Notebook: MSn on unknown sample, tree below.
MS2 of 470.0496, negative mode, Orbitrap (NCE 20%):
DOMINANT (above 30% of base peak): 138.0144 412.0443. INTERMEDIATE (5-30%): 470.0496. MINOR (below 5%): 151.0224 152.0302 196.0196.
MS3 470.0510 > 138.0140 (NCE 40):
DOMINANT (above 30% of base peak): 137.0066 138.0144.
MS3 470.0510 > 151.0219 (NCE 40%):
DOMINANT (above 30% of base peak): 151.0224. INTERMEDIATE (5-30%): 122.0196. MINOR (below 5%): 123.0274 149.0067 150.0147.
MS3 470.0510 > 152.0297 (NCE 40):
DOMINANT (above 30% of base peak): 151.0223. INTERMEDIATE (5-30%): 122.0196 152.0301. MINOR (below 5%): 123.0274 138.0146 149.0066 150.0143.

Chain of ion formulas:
C21H16F4NO3S2- -(C14H10F4NO2S)-> C7H6OS-
C21H16F4NO3S2- -(C13H9F4NO2S)-> C8H7OS-
C21H16F4NO3S2- -(C13H8F4NO2S)-> C8H8OS-
Q: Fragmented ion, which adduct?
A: [M-H]-
Q: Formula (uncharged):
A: C21H17F4NO3S2
Q: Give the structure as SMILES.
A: Cc1cc(SCc2sc(-c3ccc(C(F)(F)F)c(F)c3)nc2C)ccc1OCC(=O)O
